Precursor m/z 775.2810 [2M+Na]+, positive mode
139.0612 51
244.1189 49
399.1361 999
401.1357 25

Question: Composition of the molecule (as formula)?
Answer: C19H24N2O4S
Question: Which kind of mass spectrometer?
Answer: Bruker timsTOF Pro 2
Question: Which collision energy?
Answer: 20/40/60 eV combined
Question: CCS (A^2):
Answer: 274.8
